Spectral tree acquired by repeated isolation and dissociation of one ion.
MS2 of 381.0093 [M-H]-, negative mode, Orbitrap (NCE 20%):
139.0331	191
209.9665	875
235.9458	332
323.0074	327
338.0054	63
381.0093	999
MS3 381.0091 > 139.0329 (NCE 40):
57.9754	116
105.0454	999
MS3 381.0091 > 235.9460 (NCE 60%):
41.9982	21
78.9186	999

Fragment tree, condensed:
C16H10BrN6O- -(C8H7N3)-> C8H3BrN3O-
Elemental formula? C16H11BrN6O
Structure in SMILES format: O=C(Nc1n[nH]c2cc(Br)ccc12)c1cc(-c2cccnc2)n[nH]1
